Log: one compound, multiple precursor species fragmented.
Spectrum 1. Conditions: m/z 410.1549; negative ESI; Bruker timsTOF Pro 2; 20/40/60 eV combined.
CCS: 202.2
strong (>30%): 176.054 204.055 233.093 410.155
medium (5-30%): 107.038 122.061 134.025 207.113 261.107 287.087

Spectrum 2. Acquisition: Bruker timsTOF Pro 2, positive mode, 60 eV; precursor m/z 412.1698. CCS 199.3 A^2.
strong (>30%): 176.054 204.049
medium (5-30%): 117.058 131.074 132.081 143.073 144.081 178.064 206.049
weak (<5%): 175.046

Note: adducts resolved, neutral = 411.1622 from 410.1549 as [M-H]-; 411.1625 from 412.1698 as [M+H]+.
Molecular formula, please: C22H25N3O3S. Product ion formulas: from the [M-H]- precursor, 261.107 C14H17N2OS-, 233.093 C12H13N2O3-, 176.054 C10H10NS-, 122.061 C7H8NO-, 107.038 C6H5NO-. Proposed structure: CCN(CC(=O)Nc1cccc(OC)c1)C(=O)c1sc2nc(C)cc(C)c2c1C.
